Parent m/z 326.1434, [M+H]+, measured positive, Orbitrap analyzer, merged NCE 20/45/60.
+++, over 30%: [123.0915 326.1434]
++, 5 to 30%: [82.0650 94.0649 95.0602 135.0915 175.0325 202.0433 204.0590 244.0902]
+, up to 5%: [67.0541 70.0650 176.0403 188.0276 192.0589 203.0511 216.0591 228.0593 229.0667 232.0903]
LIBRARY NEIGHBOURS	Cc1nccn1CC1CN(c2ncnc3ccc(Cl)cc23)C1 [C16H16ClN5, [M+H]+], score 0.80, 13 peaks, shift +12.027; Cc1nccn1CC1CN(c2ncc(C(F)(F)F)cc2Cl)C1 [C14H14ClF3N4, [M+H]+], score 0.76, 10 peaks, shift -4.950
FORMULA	C17H19N5S
FRAGMENTS	244.0902 C13H14N3S+; 204.0590 C10H10N3S+; 202.0433 C10H8N3S+; 135.0915 C8H11N2+; 123.0915 C7H11N2+
SMILES	c1nc(N2CC(Cn3ccnc3C)C2)c2c3c(sc2n1)CCC3
